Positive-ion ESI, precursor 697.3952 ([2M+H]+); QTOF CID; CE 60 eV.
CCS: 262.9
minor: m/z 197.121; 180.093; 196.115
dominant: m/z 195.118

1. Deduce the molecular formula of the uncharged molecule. C21H24N4O
2. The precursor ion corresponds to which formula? C42H49N8O2+
3. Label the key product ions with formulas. 197.121 C14H15N+, 195.118 C15H15+
4. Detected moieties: amide, benzene ring
5. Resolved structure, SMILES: Cc1ccc(C(NC(=O)CCCn2cncn2)c2ccccc2)cc1C
6. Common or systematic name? N-[(3,4-dimethylphenyl)(phenyl)methyl]-4-(1H-1,2,4-triazol-1-yl)butanamide
